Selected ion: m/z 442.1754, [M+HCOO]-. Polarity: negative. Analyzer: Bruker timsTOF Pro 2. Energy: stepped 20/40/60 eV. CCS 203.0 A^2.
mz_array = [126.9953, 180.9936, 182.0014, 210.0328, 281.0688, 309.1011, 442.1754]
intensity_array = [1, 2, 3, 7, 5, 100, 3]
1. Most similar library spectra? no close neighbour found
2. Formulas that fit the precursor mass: C19H28ClN3O4 (+0.9 ppm), C17H30ClF2N3OS (+1.5 ppm), C17H33ClNO5P (-3.2 ppm), C21H24FN5S (+8.9 ppm); 89 CHNOPSFCl formulas within 10 ppm
3. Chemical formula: C19H28ClN3O4
4. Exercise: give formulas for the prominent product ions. 309.1011 C15H18ClN2O3-; 281.0688 C13H14ClN2O3-; 210.0328 C10H9ClNO2-
5. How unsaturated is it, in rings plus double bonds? 7
6. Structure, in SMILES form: CCOc1cc(Cl)ccc1CNC(=O)N1CCCC(O)(CC(=O)N(C)C)C1
